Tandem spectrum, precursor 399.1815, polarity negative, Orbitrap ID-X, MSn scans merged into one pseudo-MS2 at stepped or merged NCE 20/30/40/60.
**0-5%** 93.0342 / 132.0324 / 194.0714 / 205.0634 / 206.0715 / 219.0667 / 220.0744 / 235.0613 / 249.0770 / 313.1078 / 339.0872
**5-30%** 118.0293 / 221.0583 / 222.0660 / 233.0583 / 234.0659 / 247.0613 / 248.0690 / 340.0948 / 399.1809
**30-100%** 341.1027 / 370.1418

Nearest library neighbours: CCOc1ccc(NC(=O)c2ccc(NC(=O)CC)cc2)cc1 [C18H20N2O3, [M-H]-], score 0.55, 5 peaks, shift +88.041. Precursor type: [M-H]-. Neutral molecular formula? C24H24N4O2. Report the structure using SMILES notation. CCOc1ccc(Nc2nc3ccccc3nc2Nc2ccc(OCC)cc2)cc1.
